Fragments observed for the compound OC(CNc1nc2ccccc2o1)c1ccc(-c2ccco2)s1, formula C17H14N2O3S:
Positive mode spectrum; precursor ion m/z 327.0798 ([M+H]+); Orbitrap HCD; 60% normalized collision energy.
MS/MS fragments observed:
- dominant [> 30 %]: 147.0260 [C9H7S+],176.0288 [C10H8OS+],216.0350
- intermediate [5–30 %]: 103.0539,110.9896 [C5H3OS+],115.0539,130.0649,175.0211 [C10H7OS+]
